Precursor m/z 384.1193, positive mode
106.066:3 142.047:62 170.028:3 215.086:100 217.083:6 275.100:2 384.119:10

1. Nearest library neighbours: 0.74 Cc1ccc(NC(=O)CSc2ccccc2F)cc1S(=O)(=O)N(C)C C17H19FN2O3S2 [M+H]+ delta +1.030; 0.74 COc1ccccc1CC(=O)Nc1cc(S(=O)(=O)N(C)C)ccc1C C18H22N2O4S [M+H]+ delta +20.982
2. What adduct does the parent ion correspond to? [M+H]+
3. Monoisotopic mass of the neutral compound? 383.1115
4. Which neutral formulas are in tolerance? C17H19F2N3O3S (+1.3 ppm), C17H22ClF4NS (+5.9 ppm), C19H17F4NO3 (-6.3 ppm); 134 CHNOPSFCl formulas within 10 ppm
5. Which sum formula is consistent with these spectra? C17H19F2N3O3S
6. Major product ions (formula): 170.028 C7H8NO2S+, 142.047 C7H6F2N+, 106.066 C7H8N+
7. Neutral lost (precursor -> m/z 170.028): C10H12F2N2O
8. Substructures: amide, aniline nitrogen, sulfonamide, benzene ring, aryl fluoride
9. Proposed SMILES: Cc1ccc(NC(=O)CNc2cc(F)cc(F)c2)cc1S(=O)(=O)N(C)C
10. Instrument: Bruker timsTOF Pro 2
11. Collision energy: 20 eV
12. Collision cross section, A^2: 187.3
